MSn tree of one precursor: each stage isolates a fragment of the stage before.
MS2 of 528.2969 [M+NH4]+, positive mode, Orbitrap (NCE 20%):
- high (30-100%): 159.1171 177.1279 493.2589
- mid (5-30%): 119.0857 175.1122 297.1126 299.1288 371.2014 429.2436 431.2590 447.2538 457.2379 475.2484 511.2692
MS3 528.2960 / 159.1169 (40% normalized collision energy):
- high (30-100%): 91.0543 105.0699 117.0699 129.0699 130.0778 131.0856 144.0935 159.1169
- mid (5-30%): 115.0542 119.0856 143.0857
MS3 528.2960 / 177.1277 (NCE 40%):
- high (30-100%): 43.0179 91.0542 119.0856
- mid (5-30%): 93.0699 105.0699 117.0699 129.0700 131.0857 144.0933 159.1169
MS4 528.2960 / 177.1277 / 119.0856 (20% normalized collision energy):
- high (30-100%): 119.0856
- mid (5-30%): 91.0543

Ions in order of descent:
C30H42NO7+, minus C18H27NO7 gives C12H15+
C30H42NO7+, minus C18H25NO6 gives C12H17O+, minus C3H6O gives C9H11+
What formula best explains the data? C30H38O7
Biosynthesis-based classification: Terpenoids / Sesquiterpenoids
Structure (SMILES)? C=C1C(=O)OC2CC(C)C3(O)C=C(C(C)=O)C4(CC3CC12)C(=O)OC1CC(C)C(CCC(C)=O)=CCC14
